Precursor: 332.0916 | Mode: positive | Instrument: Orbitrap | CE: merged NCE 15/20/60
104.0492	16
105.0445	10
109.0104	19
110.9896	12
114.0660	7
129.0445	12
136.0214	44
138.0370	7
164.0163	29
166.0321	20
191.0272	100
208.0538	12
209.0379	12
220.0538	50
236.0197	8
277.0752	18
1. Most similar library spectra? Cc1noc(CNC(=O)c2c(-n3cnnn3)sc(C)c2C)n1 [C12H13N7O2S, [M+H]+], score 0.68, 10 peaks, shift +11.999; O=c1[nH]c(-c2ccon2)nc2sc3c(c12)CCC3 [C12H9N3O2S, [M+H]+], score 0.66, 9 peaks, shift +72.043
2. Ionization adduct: [M+H]+
3. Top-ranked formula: C13H13N7O2S
4. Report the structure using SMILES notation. Cc1noc(CNC(=O)c2c(-n3cnnn3)sc3c2CCC3)n1
